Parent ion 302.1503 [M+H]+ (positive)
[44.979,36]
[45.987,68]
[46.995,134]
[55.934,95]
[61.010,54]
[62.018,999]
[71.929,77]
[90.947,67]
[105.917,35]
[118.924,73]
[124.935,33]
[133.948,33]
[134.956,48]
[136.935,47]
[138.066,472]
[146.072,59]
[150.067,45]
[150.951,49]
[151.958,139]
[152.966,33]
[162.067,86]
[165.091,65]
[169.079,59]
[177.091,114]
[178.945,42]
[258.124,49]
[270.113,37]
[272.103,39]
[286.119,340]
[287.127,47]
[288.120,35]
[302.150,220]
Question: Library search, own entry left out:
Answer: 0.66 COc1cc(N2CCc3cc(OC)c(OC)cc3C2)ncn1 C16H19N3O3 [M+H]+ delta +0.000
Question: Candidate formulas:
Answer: C16H19N3O3 (+1.3 ppm), C12H23F3NO2P (+3.9 ppm), C15H24ClNO3 (-4.8 ppm); 16 CHNOPSFCl formulas within 5 ppm
Question: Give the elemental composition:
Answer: C16H19N3O3
Question: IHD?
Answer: 9
Question: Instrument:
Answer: Orbitrap ID-X
Question: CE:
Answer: NCE 45
